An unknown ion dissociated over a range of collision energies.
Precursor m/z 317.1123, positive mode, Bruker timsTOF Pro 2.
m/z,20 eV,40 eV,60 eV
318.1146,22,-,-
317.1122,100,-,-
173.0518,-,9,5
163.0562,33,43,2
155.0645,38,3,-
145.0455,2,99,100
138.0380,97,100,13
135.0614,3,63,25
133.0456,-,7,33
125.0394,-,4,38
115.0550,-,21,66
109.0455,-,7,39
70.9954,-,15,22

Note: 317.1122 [C17H18FN2OS+] is the top peak at low CE, replaced by 145.0455 [C10H6F+] once the energy is high.
{"adduct": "[M+H]+", "fragments": "163.0562 C10H8FO+; 145.0455 C10H6F+; 135.0614 C9H8F+; 133.0456 C9H6F+; 109.0455 C7H6F+", "formula": "C17H17FN2OS", "smiles": "O=C(NCc1csc(C2CC2)n1)C1CC1c1ccc(F)cc1", "name": "N-[(2-cyclopropyl-1,3-thiazol-4-yl)methyl]-2-(4-fluorophenyl)cyclopropane-1-carboxamide"}
